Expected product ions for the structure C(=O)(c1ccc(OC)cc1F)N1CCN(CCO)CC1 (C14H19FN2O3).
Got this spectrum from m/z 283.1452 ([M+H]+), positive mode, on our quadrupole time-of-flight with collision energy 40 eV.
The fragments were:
77.039:2 = C6H5+;
95.030:5 = C6H4F+;
110.017:5 = C6H3FO+;
153.036:100 = C8H6FO2+
